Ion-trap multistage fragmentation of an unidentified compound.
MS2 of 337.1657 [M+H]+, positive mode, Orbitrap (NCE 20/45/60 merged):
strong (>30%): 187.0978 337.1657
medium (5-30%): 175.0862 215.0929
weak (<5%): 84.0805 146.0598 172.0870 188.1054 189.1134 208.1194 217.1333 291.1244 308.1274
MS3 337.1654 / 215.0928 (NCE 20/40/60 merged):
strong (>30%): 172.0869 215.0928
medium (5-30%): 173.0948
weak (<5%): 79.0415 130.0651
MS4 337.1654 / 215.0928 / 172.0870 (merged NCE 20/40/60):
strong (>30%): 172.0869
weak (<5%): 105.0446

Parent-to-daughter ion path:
C19H21N4O2+, minus C8H10O gives C11H11N4O+, minus CHNO gives C10H10N3+
{"formula": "C19H20N4O2", "smiles": "n1c(-c2ccncc2)cc(CNC(=O)c2ccccc2OCC)n1C"}
